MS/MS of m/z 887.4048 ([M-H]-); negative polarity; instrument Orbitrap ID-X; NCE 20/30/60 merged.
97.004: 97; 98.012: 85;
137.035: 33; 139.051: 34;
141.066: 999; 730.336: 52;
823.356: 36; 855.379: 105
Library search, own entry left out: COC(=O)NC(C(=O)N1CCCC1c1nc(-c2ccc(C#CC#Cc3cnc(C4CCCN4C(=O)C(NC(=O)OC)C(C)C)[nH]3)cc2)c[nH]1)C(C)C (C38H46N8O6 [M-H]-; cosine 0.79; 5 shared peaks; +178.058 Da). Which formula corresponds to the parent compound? C49H54F2N8O6. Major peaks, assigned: 855.379 C48H49F2N8O5-. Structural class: Benzenoids > Fluorenes. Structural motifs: amide, methoxy, carbamate, benzene ring, piperidine, pyrrolidine, imidazole. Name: Ledipasvir. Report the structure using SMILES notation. COC(=O)NC(C(=O)N1CC2(CC2)CC1c1ncc(-c2ccc3c(c2)C(F)(F)c2cc(-c4ccc5nc(C6C7CCC(C7)N6C(=O)C(NC(=O)OC)C(C)C)[nH]c5c4)ccc2-3)[nH]1)C(C)C.
